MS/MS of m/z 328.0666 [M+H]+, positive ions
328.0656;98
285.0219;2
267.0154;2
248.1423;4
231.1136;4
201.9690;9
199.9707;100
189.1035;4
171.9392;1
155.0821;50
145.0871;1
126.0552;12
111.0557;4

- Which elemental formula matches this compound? C13H18BrN3O2
- Interpreted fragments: 248.1423 C13H18N3O2+, 199.9707 C7H7BrNO+, 189.1035 C11H13N2O+, 155.0821 C7H11N2O2+, 126.0552 C6H8NO2+
- Neutral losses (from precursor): BrH (hydrogen bromide) to 248.1423
- Any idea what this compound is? 2-[(4aR,7aS)-octahydropyrrolo[3,4-b][1,4]oxazine-4-carbonyl]-4-bromo-1-ethyl-1H-pyrrole
- SMILES: CCn1cc(Br)cc1C(=O)N1CCOC2CNCC21
- Instrument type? Bruker timsTOF Pro 2
- CE: 20 eV
- CCS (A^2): 169.3
